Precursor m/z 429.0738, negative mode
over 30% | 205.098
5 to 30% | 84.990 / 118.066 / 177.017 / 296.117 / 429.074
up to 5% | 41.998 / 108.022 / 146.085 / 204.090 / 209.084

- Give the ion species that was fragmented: [M-H]-
- Candidate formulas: C18H17F3N2O5S (+0.1 ppm), C17H15F4N4O3P (-1.7 ppm), C21H16F6OS (-3.6 ppm); 161 CHNOPSFCl formulas within 5 ppm
- Deduce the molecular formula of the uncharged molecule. C18H17F3N2O5S
- Can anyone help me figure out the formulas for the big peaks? 205.098 C11H13N2O2-; 118.066 C8H8N-; 84.990 CF3O-
- 2D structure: COC(=O)N1CCc2ccc(NS(=O)(=O)c3ccc(OC(F)(F)F)cc3)cc2C1
- Instrument: Orbitrap ID-X, MSn scans merged into one pseudo-MS2
- Which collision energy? stepped or merged NCE 20/40/60
